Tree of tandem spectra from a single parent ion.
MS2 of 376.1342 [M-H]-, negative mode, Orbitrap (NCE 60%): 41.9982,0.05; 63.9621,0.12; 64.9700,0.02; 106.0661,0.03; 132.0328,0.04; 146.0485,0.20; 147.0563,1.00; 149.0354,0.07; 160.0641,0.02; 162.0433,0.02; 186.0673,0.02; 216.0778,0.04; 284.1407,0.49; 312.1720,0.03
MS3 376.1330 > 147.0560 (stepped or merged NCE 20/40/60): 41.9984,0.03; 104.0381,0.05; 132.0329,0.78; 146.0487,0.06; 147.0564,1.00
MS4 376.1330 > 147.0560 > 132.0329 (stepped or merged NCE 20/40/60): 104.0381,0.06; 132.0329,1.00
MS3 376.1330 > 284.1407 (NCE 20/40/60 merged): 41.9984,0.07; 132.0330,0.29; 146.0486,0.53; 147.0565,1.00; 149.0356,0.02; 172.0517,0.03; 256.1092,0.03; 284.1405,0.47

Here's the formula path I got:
C18H22N3O4S- -(C10H15NO3S)-> C8H7N2O- -(CH3)-> C7H4N2O-
C18H22N3O4S- -(C2H4O2S)-> C16H18N3O2-
Q: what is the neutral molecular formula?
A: C18H23N3O4S
Q: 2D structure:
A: Cn1c(=O)[nH]c2ccc(C(=O)N3CCS(=O)(=O)C4(CCCCC4)C3)cc21
